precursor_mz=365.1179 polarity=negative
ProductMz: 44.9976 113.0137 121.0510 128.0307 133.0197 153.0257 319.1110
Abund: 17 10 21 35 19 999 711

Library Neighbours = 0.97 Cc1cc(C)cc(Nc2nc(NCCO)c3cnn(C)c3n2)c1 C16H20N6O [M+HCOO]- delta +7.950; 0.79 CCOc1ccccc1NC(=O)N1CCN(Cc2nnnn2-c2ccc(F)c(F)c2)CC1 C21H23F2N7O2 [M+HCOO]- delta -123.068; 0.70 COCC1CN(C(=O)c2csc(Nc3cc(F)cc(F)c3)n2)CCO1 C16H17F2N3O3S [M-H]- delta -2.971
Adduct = [M+HCOO]-
Neutral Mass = 320.1197
Candidate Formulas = C14H14F2N6O (-0.1 ppm), C14H22F2N2S2 (+1.4 ppm), C12H23ClF2O5 (-1.6 ppm), C13H18F2N2O5 (+4.1 ppm); 30 CHNOPSFCl formulas within 5 ppm
Formula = C14H14F2N6O
Fragments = 319.1110 C14H13F2N6O-
Smiles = C(CO)Nc1nc(Nc2ccc(F)c(F)c2)nc2c1cnn2C
Instrument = Orbitrap ID-X
Collision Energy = NCE 15/20/60 merged
